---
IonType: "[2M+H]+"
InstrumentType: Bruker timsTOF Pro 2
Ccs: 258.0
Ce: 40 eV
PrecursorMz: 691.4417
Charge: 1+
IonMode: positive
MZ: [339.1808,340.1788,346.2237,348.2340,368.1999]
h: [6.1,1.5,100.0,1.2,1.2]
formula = C18H27N5O2
fragments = 346.2237 C18H28N5O2+
rdbe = 8
smiles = CC(C)c1nnc2n1CCN(C(=O)C1CC(=O)N(C3CCCC3)C1)C2
